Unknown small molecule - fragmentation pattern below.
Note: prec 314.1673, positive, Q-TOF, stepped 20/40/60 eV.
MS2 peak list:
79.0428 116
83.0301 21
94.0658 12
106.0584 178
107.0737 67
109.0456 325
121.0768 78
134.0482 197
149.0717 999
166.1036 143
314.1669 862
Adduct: [M+H]+
Precursor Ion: C18H21FN3O+
Diagnostic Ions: 109.0456 = fluorobenzyl
Formula: C18H20FN3O
Groups: urea, benzene ring, pyridine, aryl fluoride
Smiles: CC(NC(=O)N(Cc1ccccc1F)C1CC1)c1ccncc1
Name: 3-cyclopropyl-3-[(2-fluorophenyl)methyl]-1-[1-(pyridin-4-yl)ethyl]urea
